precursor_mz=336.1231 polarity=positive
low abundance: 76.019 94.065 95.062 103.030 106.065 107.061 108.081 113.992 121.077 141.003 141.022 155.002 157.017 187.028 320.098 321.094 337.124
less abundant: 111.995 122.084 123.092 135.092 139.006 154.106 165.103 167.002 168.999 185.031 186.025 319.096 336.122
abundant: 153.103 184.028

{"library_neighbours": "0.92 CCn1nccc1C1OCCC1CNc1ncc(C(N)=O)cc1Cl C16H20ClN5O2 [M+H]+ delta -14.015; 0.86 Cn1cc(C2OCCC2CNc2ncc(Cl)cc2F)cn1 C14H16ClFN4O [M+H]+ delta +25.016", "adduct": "[M+H]+", "neutral_mass": "335.1149", "formula": "C15H18ClN5O2", "fragments": "319.096 C15H16ClN4O2+; 184.028 C7H7ClN3O+; 167.002 C7H4ClN2O+; 153.103 C8H13N2O+; 123.092 C7H11N2+", "rdbe": "9", "groups": "amide; pyridine; pyrazole; aryl chloride", "smiles": "Cn1nccc1C1OCCC1CNc1ncc(C(N)=O)cc1Cl", "name": "5-chloro-6-({[(2R,3S)-2-(1-methyl-1H-pyrazol-5-yl)oxolan-3-yl]methyl}amino)pyridine-3-carboxamide", "instrument": "Bruker timsTOF Pro 2", "collision_energy": "stepped 20/40/60 eV", "ccs": "164.7"}
